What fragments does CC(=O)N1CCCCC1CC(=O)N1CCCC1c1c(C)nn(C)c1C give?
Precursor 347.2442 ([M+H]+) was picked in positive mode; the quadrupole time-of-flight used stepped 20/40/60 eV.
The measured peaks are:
# abundant (30-100%)
84.0807, 126.0918, 168.1023
# low abundance (0-5%)
163.1234, 347.2441
Collision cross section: 179.7
